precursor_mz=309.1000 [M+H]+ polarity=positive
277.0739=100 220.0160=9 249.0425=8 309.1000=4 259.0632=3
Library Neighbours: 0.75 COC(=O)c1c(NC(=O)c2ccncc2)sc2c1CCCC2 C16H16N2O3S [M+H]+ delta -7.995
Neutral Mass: 308.0928
Formula: C15H17ClN2O3
Precursor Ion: C15H18ClN2O3+
Neutral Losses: CH4O (methanol) to 277.0739
Smiles: COCCCNC(=O)Cc1cc(-c2ccc(Cl)cc2)on1
Instrument: Orbitrap ID-X
Collision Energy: NCE 20%
